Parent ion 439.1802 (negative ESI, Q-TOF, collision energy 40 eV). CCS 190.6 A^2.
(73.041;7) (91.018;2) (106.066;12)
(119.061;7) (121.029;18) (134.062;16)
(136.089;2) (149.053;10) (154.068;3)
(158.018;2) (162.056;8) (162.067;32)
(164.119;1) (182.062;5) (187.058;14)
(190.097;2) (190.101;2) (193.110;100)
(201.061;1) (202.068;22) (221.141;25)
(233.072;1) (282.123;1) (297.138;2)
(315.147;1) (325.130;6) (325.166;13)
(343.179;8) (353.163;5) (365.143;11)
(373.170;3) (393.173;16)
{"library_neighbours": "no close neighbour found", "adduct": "[M+HCOO]-", "neutral_mass": "394.1816", "formula": "C19H24F2N4O3", "precursor_ion": "C20H25F2N4O5-", "fragments": "202.068 C9H10F2NO2-, 193.110 C9H13N4O-, 162.067 C8H8N3O-", "smiles": "CCOc1cc(CN(C)C(=O)NC2CCc3[nH]ncc3C2)ccc1OC(F)F", "name": "1-{[4-(difluoromethoxy)-3-ethoxyphenyl]methyl}-1-methyl-3-(4,5,6,7-tetrahydro-1H-indazol-5-yl)urea"}
